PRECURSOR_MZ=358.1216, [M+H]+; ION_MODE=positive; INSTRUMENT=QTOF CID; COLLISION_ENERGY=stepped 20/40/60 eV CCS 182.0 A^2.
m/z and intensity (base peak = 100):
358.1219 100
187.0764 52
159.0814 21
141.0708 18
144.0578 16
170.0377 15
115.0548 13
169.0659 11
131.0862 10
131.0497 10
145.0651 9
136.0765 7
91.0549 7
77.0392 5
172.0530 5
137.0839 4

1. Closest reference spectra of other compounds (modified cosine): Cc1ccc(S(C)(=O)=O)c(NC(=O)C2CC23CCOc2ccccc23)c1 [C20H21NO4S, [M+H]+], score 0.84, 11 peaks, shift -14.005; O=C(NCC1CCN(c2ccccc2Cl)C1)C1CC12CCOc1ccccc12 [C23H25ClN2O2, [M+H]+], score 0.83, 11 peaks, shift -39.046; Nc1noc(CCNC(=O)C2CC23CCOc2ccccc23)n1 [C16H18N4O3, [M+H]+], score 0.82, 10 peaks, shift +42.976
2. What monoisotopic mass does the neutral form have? 357.1132
3. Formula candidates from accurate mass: C17H21ClFNO4 (0.0 ppm), C11H22ClFN5O3P (+2.9 ppm), C20H20ClNO3 (+3.2 ppm); 87 CHNOPSFCl formulas within 10 ppm
4. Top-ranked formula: C20H20ClNO3
5. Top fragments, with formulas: 187.0764 C12H11O2+, 170.0377 C8H9ClNO+, 159.0814 C11H11O+, 144.0578 C7H11ClN+, 141.0708 C11H9+
6. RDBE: 11
7. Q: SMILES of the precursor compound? COc1cc(Cl)c(NC(=O)C2CC23CCOc2ccccc23)cc1C
